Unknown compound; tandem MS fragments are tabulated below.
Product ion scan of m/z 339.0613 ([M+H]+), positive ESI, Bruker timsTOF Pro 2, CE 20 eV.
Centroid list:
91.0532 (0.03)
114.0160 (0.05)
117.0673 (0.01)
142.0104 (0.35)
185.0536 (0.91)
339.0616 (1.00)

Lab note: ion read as [M+H]+, so M = 339.0613 - 1.0073 = 338.0540 Da.
126 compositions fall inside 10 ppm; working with C15H12F2N2O3S (+1.0 ppm; RDBE 10).
Peak-by-peak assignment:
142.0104 C6H2F2NO+, loss of C9H11NO2S
114.0160 C5H2F2N+, loss of C10H11NO3S
Bond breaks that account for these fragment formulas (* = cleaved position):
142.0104 *C(=O)c1ncc(F)cc1F
114.0160 *c1ncc(F)cc1F
This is 4-(3,5-difluoropyridine-2-carbonyl)-2,3,4,5-tetrahydro-1lambda6,4-benzothiazepine-1,1-dione (C15H12F2N2O3S): O=C(c1ncc(F)cc1F)N1CCS(=O)(=O)c2ccccc2C1
